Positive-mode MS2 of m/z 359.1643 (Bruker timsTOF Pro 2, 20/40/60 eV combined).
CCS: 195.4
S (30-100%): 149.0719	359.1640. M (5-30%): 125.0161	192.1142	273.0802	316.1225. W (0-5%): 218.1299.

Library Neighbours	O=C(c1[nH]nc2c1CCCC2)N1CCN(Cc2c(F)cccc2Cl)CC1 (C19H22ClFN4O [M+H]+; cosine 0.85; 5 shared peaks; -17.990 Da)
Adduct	[M+H]+
Formula	C19H23ClN4O
Smiles	Cn1nc(C(=O)N2CCN(Cc3cccc(Cl)c3)CC2)cc1C1CC1
